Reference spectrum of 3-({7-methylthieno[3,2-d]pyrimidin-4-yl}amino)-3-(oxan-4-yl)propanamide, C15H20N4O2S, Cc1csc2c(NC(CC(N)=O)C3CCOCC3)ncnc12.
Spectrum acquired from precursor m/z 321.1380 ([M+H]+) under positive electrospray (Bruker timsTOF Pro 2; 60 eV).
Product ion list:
strong [above 30% of base peak]: 149.0174 [C7H5N2S+]; 166.0439 [C7H8N3S+]
medium [5-30%]: 77.0390 [C6H5+]; 79.0547 [C6H7+]; 91.0545 [C7H7+]; 93.0703 [C7H9+]; 97.0652 [C6H9O+]; 105.0448; 106.0528 [C6H6N2+]; 112.0221; 122.0065; 124.0218; 139.0331; 168.0403; 178.0437 [C8H8N3S+]; 192.0229
weak [below 5%]: 67.0547 [C5H7+]; 151.0143; 151.0324 [C7H7N2S+]; 232.0914 [C12H14N3S+]
